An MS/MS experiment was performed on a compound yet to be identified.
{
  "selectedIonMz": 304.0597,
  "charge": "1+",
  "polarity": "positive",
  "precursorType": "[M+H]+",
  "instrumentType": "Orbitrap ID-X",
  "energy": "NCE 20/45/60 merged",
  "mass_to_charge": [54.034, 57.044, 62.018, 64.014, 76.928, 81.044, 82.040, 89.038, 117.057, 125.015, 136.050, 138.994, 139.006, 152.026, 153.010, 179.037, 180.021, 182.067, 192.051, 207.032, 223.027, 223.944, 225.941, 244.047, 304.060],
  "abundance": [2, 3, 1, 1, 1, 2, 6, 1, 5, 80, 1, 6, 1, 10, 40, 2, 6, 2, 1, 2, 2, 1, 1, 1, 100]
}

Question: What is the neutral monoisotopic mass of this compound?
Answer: 303.0523
Question: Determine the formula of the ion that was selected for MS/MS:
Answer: C13H11ClN5O2+
Question: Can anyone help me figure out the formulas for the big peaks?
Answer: 153.010 C8H6ClO+; 138.994 C7H4ClO+; 125.015 C7H6Cl+
Question: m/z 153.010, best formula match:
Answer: C8H6ClO+
Question: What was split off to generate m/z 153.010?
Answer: C5H5N5O
Question: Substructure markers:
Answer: 125.015 = chlorobenzyl
Question: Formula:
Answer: C13H10ClN5O2
Question: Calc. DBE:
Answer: 11
Question: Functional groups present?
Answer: ketone, benzene ring, pyrimidine, aryl chloride
Question: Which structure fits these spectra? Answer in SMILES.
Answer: Cn1nnc2c(=O)n(CC(=O)c3ccc(Cl)cc3)cnc21
